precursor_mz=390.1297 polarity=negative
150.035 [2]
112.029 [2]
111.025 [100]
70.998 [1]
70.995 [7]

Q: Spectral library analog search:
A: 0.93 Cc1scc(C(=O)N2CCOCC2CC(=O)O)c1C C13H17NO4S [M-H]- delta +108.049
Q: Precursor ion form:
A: [M-H]-
Q: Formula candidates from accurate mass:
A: C19H22FN3O3S (+1.0 ppm), C12H19F2N9O2S (+4.9 ppm), C20H23FNO4P (+5.4 ppm), C15H28ClF2NO4S (-6.6 ppm), C14H26ClF3N3O2P (-8.6 ppm); 121 CHNOPSFCl formulas within 10 ppm
Q: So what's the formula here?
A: C19H22FN3O3S
Q: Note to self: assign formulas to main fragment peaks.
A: 111.025 C6H4FO-
Q: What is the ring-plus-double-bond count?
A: 10
Q: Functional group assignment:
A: amide; lactam; benzene ring; thiazole; aryl fluoride
Q: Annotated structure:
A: Cc1nc(COc2ccc(F)cc2)sc1C(=O)NC1CCN(C(C)C)C1=O
Q: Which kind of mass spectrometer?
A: Bruker timsTOF Pro 2
Q: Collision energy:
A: 60 eV
Q: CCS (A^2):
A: 201.7
